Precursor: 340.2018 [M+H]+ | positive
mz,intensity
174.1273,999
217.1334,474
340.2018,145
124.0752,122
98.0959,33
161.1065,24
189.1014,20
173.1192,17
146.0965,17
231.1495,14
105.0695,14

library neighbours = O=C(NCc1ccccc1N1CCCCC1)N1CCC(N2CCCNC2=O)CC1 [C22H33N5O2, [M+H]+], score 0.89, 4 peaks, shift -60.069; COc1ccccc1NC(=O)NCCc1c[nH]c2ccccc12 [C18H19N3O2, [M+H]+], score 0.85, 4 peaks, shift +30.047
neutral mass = 339.1947
candidate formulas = C20H25N3O2 (-0.5 ppm), C12H29N5O4S (+1.5 ppm), C15H26ClN7 (+2.1 ppm), C14H31Cl2N5 (-3.3 ppm), C17H26FN3O3 (-3.8 ppm); 13 CHNOPSFCl formulas within 5 ppm
formula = C20H25N3O2
fragments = 217.1334 C13H17N2O+; 174.1273 C12H16N+; 124.0752 C7H10NO+
rdbe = 10
smiles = c1cccc(OC)c1NC(=O)NCCc1ccc2c(c1)CCCN2C
instrument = Orbitrap ID-X
collision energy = NCE 30%
